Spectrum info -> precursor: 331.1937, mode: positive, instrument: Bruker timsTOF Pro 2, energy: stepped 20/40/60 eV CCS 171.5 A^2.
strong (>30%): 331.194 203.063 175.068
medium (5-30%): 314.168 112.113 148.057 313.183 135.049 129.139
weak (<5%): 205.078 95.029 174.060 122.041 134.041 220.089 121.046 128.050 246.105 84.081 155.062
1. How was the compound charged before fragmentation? [M+H]+
2. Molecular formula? C18H23FN4O
3. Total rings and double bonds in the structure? 9
4. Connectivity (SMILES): CC(N)C1CCCN(C(=O)Cc2ccn(-c3ccc(F)cc3)n2)C1
